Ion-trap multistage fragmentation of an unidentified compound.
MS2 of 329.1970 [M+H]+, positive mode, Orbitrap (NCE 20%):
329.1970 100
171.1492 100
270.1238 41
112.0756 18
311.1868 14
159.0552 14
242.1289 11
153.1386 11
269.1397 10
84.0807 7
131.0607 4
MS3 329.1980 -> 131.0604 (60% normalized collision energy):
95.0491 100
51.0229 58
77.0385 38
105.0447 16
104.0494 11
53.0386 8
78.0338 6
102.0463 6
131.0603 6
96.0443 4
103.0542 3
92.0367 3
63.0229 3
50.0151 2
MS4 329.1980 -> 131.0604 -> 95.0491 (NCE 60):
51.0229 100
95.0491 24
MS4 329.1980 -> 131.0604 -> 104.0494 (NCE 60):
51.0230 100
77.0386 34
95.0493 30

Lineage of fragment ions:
C18H25N4O2+ -(C10H18N2O2)-> C8H7N2+ -(CHN)-> C7H6N+
{"formula": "C18H24N4O2", "smiles": "O=C(Cc1ccc2cn[nH]c2c1)N1CCCC(C(=O)NCCC)C1"}
